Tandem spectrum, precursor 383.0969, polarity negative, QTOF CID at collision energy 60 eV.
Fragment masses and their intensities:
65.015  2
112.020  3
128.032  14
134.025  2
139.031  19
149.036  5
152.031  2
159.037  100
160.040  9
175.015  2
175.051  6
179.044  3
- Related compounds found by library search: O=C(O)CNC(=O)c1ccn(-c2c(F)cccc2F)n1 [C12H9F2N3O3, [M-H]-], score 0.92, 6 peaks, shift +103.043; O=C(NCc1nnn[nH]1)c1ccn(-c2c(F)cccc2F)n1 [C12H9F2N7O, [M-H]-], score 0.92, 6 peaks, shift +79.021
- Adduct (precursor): [M-H]-
- Formula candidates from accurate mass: C19H14F2N4O3 (+2.0 ppm), C19H22F2O2S2 (+3.2 ppm), C11H19ClF2N8OS (-4.5 ppm), C22H13FN4O2 (+5.0 ppm), C14H21FO11 (-6.8 ppm); 165 CHNOPSFCl formulas within 10 ppm
- Predicted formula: C19H14F2N4O3
- Propose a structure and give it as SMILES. CC1Oc2ccc(NC(=O)c3ccn(-c4ccc(F)cc4F)n3)cc2NC1=O
